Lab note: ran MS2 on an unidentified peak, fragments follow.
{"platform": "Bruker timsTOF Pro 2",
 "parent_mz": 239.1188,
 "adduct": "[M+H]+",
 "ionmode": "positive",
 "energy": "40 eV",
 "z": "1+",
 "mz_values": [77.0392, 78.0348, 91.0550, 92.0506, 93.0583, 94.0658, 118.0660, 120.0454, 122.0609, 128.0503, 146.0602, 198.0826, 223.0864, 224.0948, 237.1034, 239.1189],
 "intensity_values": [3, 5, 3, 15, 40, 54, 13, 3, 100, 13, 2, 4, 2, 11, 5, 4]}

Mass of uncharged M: 238.1106
Which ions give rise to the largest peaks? 122.0609 C7H8NO+; 94.0658 C6H8N+; 93.0583 C6H7N+
Which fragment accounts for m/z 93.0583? C6H7N+
Anyone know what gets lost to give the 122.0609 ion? C8H7N
Diagnostic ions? 91.0550 = benzyl/tropylium; 77.0392 = phenyl
Which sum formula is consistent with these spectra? C15H14N2O
Structure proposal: Cc1ccc(C(=O)N2CCc3ccccc32)cn1
